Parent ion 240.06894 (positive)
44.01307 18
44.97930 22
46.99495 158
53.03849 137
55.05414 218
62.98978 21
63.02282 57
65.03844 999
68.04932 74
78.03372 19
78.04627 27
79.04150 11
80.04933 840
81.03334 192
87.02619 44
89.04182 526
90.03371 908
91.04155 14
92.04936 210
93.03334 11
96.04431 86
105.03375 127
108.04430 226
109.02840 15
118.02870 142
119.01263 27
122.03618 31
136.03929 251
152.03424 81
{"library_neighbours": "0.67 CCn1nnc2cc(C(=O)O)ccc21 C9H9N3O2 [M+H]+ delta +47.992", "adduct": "[M+H]+", "candidate_formulas": "C11H13NO3S (+0.2 ppm), C9H7F2N5O (-0.8 ppm), C9H15F2NS2 (+1.1 ppm), C11H11ClFN3 (-3.7 ppm), C6H14ClN5OS (+3.8 ppm); 8 CHNOPSFCl formulas within 5 ppm", "formula": "C11H13NO3S", "fragments": "122.03618 C7H6O2+; 105.03375 C7H5O+; 55.05414 C4H7+; 53.03849 C4H5+", "groups": "carboxylic acid; benzene ring", "smiles": "O=C(O)c1cccc(N=S2(=O)CCCC2)c1", "instrument": "Orbitrap ID-X", "collision_energy": "60% (normalized)"}
